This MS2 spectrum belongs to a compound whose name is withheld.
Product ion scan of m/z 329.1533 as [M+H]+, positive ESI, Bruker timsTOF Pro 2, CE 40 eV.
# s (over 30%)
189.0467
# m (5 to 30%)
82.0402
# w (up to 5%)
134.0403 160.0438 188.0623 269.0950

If [M+H]+ is correct, the neutral compound is 329.1533 - 1.0073 = 328.1460 Da.
Note: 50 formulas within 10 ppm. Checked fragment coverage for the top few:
C14H22FN4O2P -1.3 ppm, 99%
C16H17FN6O +3.8 ppm, 100%
C9H25N6O3PS +4.2 ppm, 100%
C19H16N6 +7.2 ppm, 97%
Tie-break: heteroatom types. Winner C16H17FN6O (+3.8 ppm, RDBE 11); runner-up C9H25N6O3PS needs more element kinds.
Fragment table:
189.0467 C10H6FN2O+, loss of C6H12N4
188.0623 C10H7FN3+, loss of C6H11N3O
82.0402 C3H4N3+, loss of C13H14FN3O
Suggested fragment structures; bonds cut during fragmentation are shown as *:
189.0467 *C(=O)c1ccn(-c2cccc(F)c2)n1
82.0402 *Cc1nncn1*
Identified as 1-(3-fluorophenyl)-N-{[4-(propan-2-yl)-4H-1,2,4-triazol-3-yl]methyl}-1H-pyrazole-3-carboxamide (C16H17FN6O); SMILES: CC(C)n1cnnc1CNC(=O)c1ccn(-c2cccc(F)c2)n1
